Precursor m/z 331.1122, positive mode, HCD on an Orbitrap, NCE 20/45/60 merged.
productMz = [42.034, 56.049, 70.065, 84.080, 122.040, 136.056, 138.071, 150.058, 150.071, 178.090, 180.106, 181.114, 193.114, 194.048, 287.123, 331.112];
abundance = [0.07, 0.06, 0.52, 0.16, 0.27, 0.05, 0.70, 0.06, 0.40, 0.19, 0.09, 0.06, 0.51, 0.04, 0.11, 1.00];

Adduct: [M+H]+
Precursor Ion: C14H20FN2O4S+
Formula: C14H19FN2O4S
Groups: carboxylic acid, sulfone, tertiary amine, aniline nitrogen, benzene ring, piperazine, aryl fluoride
Smiles: O=C(O)CS(=O)(=O)CCN1CCN(c2ccc(F)cc2)CC1
